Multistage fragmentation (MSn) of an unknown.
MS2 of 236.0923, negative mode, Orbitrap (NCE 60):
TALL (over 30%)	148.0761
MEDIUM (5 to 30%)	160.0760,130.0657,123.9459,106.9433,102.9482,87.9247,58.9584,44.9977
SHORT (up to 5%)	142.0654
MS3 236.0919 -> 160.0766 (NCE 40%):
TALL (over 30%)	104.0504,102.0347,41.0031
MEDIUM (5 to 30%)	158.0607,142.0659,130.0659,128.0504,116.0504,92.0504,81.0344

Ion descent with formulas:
C12H14NO4- -(C2H4O3)-> C10H10NO-
- Adduct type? [M-H]-
- Which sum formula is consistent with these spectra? C12H15NO4
- Translate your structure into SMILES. COC1(c2ccc(C(=O)O)cn2)CCOCC1
